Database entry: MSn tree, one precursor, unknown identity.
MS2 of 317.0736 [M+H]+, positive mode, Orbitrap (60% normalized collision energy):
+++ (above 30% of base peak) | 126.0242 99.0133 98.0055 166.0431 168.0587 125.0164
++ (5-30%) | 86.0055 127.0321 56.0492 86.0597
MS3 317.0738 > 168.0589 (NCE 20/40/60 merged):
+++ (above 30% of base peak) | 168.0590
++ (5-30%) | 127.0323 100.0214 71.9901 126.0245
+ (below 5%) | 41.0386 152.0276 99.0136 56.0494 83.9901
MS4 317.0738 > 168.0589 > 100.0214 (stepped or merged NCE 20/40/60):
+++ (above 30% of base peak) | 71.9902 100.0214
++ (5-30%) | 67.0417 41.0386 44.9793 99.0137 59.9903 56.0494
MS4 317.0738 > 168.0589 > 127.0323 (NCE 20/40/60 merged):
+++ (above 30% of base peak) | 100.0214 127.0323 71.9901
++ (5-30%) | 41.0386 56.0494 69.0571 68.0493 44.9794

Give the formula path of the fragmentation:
C11H17N4O3S2+ -(C4H7NO3S)-> C7H10N3S+ -(C3H4N2)-> C4H6NS+
C11H17N4O3S2+ -(C4H7NO3S)-> C7H10N3S+ -(C2H3N)-> C5H7N2S+
What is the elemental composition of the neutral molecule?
C11H16N4O3S2
Compound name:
4-({6-ETHYL-2-METHYLIMIDAZO[2,1-B][1,3,4]THIADIAZOL-5-YL}SULFONYL)MORPHOLINE
Q: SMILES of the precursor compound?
c1(S(=O)(=O)N2CCOCC2)c(CC)nc2sc(C)nn12
